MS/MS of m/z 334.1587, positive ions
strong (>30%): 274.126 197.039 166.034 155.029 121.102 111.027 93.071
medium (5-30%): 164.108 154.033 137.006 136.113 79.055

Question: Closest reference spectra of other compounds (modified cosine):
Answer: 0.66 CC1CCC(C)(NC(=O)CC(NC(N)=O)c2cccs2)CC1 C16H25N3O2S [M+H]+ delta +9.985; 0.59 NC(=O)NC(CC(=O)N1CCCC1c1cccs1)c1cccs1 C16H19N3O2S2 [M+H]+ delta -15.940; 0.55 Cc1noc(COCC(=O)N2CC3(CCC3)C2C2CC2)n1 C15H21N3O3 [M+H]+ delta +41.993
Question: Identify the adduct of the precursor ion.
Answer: [M+H]+
Question: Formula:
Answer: C17H23N3O2S
Question: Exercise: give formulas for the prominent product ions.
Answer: 274.126 C16H20NOS+; 166.034 C8H8NOS+; 164.108 C10H14NO+; 155.029 C6H7N2OS+; 137.006 C7H5OS+; 121.102 C9H13+; 111.027 C6H7S+; 93.071 C7H9+
Question: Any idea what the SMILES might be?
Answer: NC(=O)NC(CC(=O)N1CC2(CCC2)C1C1CC1)c1cccs1
Question: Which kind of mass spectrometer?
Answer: Bruker timsTOF Pro 2
Question: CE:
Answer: 20 eV
Question: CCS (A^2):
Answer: 180.5
